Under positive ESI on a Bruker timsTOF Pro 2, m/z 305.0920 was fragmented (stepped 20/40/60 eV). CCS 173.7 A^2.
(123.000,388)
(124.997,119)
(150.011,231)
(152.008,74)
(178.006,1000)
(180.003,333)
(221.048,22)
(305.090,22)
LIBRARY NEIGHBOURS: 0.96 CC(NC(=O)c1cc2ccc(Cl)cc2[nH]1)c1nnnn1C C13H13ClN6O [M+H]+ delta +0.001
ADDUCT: [M+H]+
NEUTRAL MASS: 304.0839
FORMULA: C13H13ClN6O
SMILES: n1nnn(C)c1C(C)NC(=O)c1cc2cc(Cl)ccc2[nH]1
